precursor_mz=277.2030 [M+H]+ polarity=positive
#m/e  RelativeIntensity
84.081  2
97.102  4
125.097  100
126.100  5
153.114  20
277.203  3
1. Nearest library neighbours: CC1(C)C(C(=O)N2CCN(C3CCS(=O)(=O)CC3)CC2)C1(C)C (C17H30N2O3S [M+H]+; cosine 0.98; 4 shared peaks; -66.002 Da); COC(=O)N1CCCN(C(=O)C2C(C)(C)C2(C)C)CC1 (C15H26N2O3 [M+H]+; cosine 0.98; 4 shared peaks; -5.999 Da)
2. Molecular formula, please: C15H24N4O
3. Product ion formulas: 153.114 C7H13N4+; 125.097 C8H13O+; 97.102 C7H13+
4. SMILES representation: CC1(C)C(C(=O)N2CCC(n3ccnn3)CC2)C1(C)C
5. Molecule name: 1-(2,2,3,3-tetramethylcyclopropanecarbonyl)-4-(1H-1,2,3-triazol-1-yl)piperidine
6. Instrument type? Bruker timsTOF Pro 2
7. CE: 20 eV
8. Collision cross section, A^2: 165.3
